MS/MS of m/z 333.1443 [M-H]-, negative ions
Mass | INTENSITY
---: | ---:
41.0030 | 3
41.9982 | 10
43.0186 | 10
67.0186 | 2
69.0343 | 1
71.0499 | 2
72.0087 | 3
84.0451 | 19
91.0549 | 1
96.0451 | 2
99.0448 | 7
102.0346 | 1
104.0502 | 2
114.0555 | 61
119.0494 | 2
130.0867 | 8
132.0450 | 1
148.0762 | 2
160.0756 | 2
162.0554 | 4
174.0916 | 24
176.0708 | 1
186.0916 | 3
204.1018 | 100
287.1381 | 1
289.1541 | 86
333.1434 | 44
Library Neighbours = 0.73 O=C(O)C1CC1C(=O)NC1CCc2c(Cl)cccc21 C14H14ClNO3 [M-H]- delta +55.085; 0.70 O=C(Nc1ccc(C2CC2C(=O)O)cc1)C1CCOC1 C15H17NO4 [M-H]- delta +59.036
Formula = C17H22N2O5
Fragments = 289.1541 C16H21N2O3-; 204.1018 C12H14NO2-; 174.0916 C11H12NO-; 114.0555 C5H8NO2-; 84.0451 C4H6NO-
Smiles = O1CCCC1C(=O)NCc1ccc(C(=O)NC(CC)C(=O)O)cc1
Instrument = Orbitrap ID-X, MSn scans merged into one pseudo-MS2
Collision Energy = merged NCE 20/30/40/60
